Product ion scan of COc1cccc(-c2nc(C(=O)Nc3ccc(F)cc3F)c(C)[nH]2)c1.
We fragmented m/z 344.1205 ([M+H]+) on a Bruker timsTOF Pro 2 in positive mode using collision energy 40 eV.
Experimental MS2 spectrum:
- Big peaks [>30%]: 215.082
- Mid-size peaks [5-30%]: 200.059 160.076
- Small peaks [<5%]: 187.087 174.056 172.063 146.061 134.061
